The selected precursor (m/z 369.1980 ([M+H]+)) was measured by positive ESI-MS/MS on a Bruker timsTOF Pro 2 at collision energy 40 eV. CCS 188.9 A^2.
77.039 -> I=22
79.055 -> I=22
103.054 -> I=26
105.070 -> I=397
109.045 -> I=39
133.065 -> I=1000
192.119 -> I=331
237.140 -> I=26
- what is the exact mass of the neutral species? 368.1900
- Formulas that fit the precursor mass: C14H27ClF2N6O (+1.2 ppm), C22H25FN2O2 (+1.9 ppm), C14H30ClFN6S (-4.9 ppm); 54 CHNOPSFCl formulas within 10 ppm
- Chemical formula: C22H25FN2O2
- Formula, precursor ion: C22H26FN2O2+
- Any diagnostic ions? 109.045 = fluorobenzyl, 77.039 = phenyl
- Molecular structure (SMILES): N1(CC(=O)NC2CCOc3ccccc32)CCCC1Cc1ccc(F)cc1
